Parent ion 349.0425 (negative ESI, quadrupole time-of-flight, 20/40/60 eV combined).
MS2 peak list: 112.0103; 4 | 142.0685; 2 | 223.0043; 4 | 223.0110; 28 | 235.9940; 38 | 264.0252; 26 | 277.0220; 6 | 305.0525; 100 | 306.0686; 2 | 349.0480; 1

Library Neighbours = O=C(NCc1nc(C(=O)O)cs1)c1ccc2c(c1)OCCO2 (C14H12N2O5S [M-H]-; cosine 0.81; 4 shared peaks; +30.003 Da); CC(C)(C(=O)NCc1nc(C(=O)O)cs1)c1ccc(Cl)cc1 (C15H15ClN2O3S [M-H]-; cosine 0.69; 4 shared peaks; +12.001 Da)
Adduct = [M-H]-
Formula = C16H15ClN2O3S
Precursor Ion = C16H14ClN2O3S-
Groups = carboxylic acid, amide, benzene ring, thiazole, aryl chloride
Smiles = O=C(O)c1csc(CNC(=O)C2(c3cccc(Cl)c3)CCC2)n1
